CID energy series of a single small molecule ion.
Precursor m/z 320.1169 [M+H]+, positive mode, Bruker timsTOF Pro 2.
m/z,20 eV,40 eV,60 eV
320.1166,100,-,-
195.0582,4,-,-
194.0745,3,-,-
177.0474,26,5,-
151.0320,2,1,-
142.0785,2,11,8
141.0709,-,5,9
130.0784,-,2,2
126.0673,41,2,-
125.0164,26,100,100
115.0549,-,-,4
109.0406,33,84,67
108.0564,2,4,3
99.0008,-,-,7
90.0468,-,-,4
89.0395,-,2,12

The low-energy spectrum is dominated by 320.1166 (C16H19ClN3O2+), the high-energy spectrum by 125.0164 (C7H6Cl+).
Question: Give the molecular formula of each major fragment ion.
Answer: 177.0474 C11H10Cl+, 142.0785 C11H10+, 126.0673 C5H8N3O+, 125.0164 C7H6Cl+, 89.0395 C7H5+
Question: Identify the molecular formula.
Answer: C16H18ClN3O2
Question: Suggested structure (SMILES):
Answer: Cc1cc(C(=O)NC2(Cc3ccc(Cl)cc3)CCOC2)[nH]n1
Question: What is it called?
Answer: N-{3-[(4-chlorophenyl)methyl]oxolan-3-yl}-3-methyl-1H-pyrazole-5-carboxamide
